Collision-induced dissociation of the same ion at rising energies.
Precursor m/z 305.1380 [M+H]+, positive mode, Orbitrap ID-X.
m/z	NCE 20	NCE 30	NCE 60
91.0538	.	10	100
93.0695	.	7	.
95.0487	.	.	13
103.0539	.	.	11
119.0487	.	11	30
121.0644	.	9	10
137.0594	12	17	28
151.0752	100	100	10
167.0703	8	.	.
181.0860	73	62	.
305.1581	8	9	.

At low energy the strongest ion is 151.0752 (C9H11O2+), but at high energy 91.0538 (C7H7+) outgrows it.
fragments: 181.0860 C10H13O3+, 151.0752 C9H11O2+, 137.0594 C8H9O2+, 121.0644 C8H9O+, 119.0487 C8H7O+, 103.0539 C8H7+, 95.0487 C6H7O+, 91.0538 C7H7+
formula: C17H20O5
np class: Shikimates and Phenylpropanoids; Stilbenoids
name: Dendrophenol
smiles: COc1cc(CCc2cc(OC)c(O)c(OC)c2)ccc1O
main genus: Dendrobium
